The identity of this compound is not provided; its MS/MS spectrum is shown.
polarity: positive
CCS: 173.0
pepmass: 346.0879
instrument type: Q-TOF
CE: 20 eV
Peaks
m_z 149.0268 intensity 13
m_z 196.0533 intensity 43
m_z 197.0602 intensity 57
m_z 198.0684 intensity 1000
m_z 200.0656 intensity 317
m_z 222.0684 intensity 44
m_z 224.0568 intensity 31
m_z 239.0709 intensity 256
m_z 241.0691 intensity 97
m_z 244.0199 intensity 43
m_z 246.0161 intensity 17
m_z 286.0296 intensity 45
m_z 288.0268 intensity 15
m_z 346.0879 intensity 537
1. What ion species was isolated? [M+H]+
2. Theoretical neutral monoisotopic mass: 345.0802
3. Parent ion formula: C15H21ClNO4S+
4. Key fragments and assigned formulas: 286.0296 C12H13ClNO3S+; 244.0199 C10H11ClNO2S+; 222.0684 C12H13ClNO+; 198.0684 C10H13ClNO+; 196.0533 C10H11ClNO+
5. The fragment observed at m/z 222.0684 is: C12H13ClNO+
6. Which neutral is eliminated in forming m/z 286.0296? C3H8O
7. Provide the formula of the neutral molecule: C15H20ClNO4S
8. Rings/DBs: 6
9. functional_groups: amide, sulfone, methoxy, benzene ring, aryl chloride
10. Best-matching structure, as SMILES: COc1ccc(Cl)c2c1N(C(=O)CS(=O)(=O)C(C)C)CCC2
